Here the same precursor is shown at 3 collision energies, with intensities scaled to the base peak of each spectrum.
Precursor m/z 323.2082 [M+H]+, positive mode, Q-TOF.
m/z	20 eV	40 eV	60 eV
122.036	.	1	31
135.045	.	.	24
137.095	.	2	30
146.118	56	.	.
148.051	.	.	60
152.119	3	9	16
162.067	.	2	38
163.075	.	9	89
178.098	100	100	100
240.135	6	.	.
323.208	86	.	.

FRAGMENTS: 178.098 C9H12N3O+; 162.067 C8H8N3O+; 152.119 C8H14N3+; 146.118 C7H16NO2+; 135.045 C8H7O2+; 122.036 C5H4N3O+
FORMULA: C16H26N4O3
SMILES: CC(C)(C)c1ncc(NC(=O)NCC2(CCO)CCOC2)cn1
